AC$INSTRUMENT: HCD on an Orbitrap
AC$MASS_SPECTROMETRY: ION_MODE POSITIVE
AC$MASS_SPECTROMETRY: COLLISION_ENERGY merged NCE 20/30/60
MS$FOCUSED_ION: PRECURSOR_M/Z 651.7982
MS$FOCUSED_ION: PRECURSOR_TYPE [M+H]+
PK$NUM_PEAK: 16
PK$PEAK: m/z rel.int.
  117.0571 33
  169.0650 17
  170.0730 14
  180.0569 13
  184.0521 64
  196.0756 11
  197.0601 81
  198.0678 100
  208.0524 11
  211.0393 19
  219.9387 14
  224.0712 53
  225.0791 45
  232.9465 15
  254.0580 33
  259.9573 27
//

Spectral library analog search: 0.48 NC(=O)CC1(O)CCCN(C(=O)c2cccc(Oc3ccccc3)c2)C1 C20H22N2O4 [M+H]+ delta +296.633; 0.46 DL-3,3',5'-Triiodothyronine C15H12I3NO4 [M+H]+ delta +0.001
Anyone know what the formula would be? C15H12I3NO4
From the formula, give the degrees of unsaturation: 9
Ontology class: Carboxylic acids and derivatives / Amino acids, peptides, and analogues
Biosynthesis-based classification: Amino acids and Peptides > Small peptides > Aminoacids
What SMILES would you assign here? NC(Cc1cc(I)c(Oc2ccc(O)c(I)c2)c(I)c1)C(=O)O
What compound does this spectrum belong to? liothyronine
